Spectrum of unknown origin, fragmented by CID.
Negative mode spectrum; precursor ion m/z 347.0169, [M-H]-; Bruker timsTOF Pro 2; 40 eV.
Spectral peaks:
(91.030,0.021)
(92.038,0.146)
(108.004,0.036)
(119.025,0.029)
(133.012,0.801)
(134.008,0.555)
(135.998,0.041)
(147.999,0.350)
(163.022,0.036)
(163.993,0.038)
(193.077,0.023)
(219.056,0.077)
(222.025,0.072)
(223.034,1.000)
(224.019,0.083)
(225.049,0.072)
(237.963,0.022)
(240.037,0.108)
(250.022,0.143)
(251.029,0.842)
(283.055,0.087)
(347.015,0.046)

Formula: C15H12N2O4S2
Smiles: COC(=O)c1sc2ccccc2c1S(=O)(=O)Nc1cccnc1
Name: methyl 3-[(pyridin-3-yl)sulfamoyl]-1-benzothiophene-2-carboxylate
